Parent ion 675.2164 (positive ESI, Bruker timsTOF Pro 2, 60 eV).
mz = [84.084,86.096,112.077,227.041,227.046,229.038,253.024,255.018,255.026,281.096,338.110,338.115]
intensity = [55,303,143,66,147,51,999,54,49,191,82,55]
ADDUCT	[2M+H]+
FORMULA	C16H17F2N3OS
SMILES	CN(CC1CC1)C(=O)Nc1ncc(Cc2c(F)cccc2F)s1
NAME	3-(cyclopropylmethyl)-1-{5-[(2,6-difluorophenyl)methyl]-1,3-thiazol-2-yl}-3-methylurea
